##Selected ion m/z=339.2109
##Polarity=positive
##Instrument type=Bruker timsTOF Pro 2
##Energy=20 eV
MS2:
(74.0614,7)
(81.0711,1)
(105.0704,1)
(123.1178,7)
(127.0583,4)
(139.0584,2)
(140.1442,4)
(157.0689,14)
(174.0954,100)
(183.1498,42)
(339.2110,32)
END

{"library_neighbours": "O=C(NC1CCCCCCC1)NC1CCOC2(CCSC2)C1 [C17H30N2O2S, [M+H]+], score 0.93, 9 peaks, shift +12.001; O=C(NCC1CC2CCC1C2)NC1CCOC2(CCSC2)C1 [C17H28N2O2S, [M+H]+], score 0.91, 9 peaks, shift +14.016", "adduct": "[M+H]+", "candidate_formulas": "C26H26 (+0.5 ppm), C18H30N2O2S (+2.4 ppm), C15H28F2N2O4 (+5.6 ppm), C16H29F3N2S (+9.7 ppm); 30 CHNOPSFCl formulas within 10 ppm", "formula": "C18H30N2O2S", "precursor_ion": "C18H31N2O2S+", "groups": "urea; thioether", "smiles": "O=C(NC1CCCC(C2CC2)C1)NC1CCOC2(CCSC2)C1"}
